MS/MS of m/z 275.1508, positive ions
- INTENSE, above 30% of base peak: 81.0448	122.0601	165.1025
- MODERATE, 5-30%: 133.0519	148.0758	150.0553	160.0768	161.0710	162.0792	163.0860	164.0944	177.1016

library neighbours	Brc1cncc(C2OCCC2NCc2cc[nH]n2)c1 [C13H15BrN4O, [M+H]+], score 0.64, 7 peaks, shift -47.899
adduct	[M+H]+
neutral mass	274.1430
candidate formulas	C14H18N4O2 (+2.0 ppm), C11H19FN4O3 (-2.2 ppm), C11H22ClF3N2 (+4.2 ppm), C9H19ClN8 (+5.1 ppm); 12 CHNOPSFCl formulas within 10 ppm
formula	C14H18N4O2
fragments	177.1016 C10H13N2O+; 165.1025 C9H13N2O+; 164.0944 C9H12N2O+; 162.0792 C9H10N2O+; 150.0553 C8H8NO2+; 148.0758 C9H10NO+; 122.0601 C7H8NO+; 81.0448 C4H5N2+
groups	methoxy; secondary amine; pyridine; pyrazole
smiles	COc1ccc(C2OCCC2NCc2cc[nH]n2)cn1
instrument	Bruker timsTOF Pro 2
collision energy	40 eV
ccs	163.8
